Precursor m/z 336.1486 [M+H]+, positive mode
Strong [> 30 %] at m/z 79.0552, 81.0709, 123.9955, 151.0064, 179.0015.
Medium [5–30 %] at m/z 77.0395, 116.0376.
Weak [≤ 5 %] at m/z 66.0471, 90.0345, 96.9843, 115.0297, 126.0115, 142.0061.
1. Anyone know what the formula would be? C17H22ClN3O2
2. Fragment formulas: 179.0015 C8H4ClN2O+, 151.0064 C7H4ClN2+, 116.0376 C7H4N2+, 81.0709 C6H9+, 79.0552 C6H7+
3. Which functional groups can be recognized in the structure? amide, pyridine, imidazole, aryl chloride
4. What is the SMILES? CC(C)OC1CCC(NC(=O)c2ncc3cc(Cl)ccn23)CC1
5. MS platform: Bruker timsTOF Pro 2
6. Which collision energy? 60 eV
7. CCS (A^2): 189.6
